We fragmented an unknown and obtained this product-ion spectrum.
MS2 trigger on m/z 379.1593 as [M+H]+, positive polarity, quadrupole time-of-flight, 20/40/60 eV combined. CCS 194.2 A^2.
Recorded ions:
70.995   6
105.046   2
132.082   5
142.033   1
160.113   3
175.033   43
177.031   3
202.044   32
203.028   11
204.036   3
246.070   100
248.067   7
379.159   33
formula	C21H22N4OS
smiles	O=C(Cc1csc(-c2cccnc2)n1)NCCN1CCCc2ccccc21
